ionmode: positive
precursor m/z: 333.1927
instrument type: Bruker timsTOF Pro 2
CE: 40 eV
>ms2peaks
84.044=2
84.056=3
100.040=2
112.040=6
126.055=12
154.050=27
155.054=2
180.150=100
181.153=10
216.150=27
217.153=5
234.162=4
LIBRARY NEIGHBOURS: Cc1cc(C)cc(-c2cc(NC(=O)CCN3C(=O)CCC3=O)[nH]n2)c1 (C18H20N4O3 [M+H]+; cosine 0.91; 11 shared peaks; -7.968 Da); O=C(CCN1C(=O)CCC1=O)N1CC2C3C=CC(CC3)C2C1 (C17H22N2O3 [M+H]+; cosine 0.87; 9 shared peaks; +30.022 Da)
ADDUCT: [M+H]+
CANDIDATE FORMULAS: C17H24N4O3 (+1.8 ppm), C13H28F3N2O2P (+4.1 ppm), C11H26F2N4O5 (-5.1 ppm), C17H27ClF2N2 (+7.0 ppm); 26 CHNOPSFCl formulas within 10 ppm
FORMULA: C17H24N4O3
FRAGMENTS: 216.150 C13H18N3+; 180.150 C10H18N3+; 154.050 C7H8NO3+; 126.055 C6H8NO2+; 112.040 C5H6NO2+
GROUPS: amide; imide; pyrazole
SMILES: O=C(CCN1C(=O)CCC1=O)Nc1cc(CC2CCCCC2)n[nH]1
NAME: N-[3-(cyclohexylmethyl)-1H-pyrazol-5-yl]-3-(2,5-dioxopyrrolidin-1-yl)propanamide
